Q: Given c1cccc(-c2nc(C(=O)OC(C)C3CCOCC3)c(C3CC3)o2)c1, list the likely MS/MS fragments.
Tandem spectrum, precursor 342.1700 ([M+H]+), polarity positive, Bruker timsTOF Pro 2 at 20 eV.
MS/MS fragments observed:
m/z,RA
230.0817,100
212.0711,89
113.0970,45
95.0864,8
184.0766,7
342.1705,3
Ion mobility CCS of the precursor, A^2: 181.4
